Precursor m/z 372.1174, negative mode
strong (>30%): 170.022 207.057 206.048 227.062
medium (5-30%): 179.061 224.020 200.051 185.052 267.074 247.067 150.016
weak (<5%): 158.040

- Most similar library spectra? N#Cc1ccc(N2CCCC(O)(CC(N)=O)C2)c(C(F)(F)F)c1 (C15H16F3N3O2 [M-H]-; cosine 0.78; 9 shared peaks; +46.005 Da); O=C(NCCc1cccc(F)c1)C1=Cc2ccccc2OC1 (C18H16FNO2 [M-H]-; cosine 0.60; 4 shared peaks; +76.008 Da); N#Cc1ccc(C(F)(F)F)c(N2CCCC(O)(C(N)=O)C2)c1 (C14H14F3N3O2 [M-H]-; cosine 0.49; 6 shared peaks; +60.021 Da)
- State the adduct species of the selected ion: [M+HCOO]-
- Neutral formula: C15H16F3N3O2
- What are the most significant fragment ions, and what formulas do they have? 227.062 C13H8FN2O-, 185.052 C11H6FN2-, 179.061 C12H7N2-, 170.022 C8H3F3N-, 150.016 C8H2F2N-
- Substructures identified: amide, alcohol, aniline nitrogen, nitrile, benzene ring, piperidine, trifluoromethyl
- What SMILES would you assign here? N#Cc1cc(N2CCCC(O)(CC(N)=O)C2)ccc1C(F)(F)F
- Which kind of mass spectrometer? Bruker timsTOF Pro 2
- Energy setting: 40 eV
- Collision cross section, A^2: 177.8
